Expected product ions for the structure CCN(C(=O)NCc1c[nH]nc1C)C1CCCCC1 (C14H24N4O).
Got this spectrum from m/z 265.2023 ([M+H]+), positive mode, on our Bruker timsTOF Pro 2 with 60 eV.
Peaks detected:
m/z                 Relative intensity  annotation
95.0613             100                 C5H7N2+
83.0617             63                  C4H7N2+
83.0864             15                  C6H11+
126.1280            4                   C8H16N+
68.0511             3                   C4H6N+
79.0556             3                   C6H7+
